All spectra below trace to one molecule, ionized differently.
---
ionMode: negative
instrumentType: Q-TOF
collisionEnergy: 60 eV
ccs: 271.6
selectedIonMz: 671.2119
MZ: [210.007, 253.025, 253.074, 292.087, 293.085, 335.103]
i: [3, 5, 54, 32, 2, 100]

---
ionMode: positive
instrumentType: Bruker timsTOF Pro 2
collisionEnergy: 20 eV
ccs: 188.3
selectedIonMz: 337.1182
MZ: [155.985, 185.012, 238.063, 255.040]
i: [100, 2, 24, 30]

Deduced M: 336.1096 from 671.2119 as [2M-H]-; 336.1109 from 337.1182 as [M+H]+.
{"formula": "C14H17ClN6O2", "fragments": "from the [M+H]+ precursor, 255.040 C8H8ClN6O2+, 238.063 C12H13ClNO2+, 155.985 C6H3ClNO2+", "name": "5-chloro-6-(cyclohexyloxy)-N-[(1H-1,2,3,4-tetrazol-5-yl)methyl]pyridine-3-carboxamide", "smiles": "n1nnc(CNC(=O)c2cnc(OC3CCCCC3)c(Cl)c2)[nH]1"}
